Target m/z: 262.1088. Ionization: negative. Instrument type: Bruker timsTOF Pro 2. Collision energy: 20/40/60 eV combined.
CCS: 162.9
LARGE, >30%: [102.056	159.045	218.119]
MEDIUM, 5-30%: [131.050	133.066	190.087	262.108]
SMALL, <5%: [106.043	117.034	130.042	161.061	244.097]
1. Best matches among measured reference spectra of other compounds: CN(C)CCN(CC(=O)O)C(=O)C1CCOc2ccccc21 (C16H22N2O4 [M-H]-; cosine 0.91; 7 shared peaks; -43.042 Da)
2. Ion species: [M-H]-
3. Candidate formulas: C14H17NO4 (+1.2 ppm), C15H13N5 (-3.9 ppm), C12H22FNS2 (-6.4 ppm), C12H14FN5O (-8.2 ppm); 14 CHNOPSFCl formulas within 10 ppm
4. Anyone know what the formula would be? C14H17NO4
5. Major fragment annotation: 218.119 C13H16NO2-; 159.045 C10H7O2-; 133.066 C9H9O-; 131.050 C9H7O-; 102.056 C4H8NO2-
6. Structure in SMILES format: C(=O)(O)CN(CC)C(=O)C1CCOc2ccccc21
